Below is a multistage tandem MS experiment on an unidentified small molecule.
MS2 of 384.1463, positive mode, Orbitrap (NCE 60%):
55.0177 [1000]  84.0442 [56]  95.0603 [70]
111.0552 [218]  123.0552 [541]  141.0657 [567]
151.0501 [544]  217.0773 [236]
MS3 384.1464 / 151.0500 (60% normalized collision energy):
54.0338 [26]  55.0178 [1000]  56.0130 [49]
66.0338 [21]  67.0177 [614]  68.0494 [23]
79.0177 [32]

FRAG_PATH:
C19H19FN5O3+, minus C12H12FN3O gives C7H7N2O2+
Fragmented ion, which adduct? [M+H]+. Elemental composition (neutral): C19H18FN5O3. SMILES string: Cc1cc(=O)n(CC(=O)NCCn2nc(-c3ccc(F)cc3)ccc2=O)cn1.
